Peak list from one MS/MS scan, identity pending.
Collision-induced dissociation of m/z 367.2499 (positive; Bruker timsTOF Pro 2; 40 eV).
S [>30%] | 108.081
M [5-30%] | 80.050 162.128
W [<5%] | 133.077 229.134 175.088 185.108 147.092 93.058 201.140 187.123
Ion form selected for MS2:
[M+H]+
Suggest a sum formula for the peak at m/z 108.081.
C7H10N+
Determine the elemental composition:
C22H30N4O
What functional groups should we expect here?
amide; pyrazole
Give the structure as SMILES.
CCn1ccc(CN(C)C(=O)C2C3CCC2(c2ccnn2C2CCC2)C3)c1
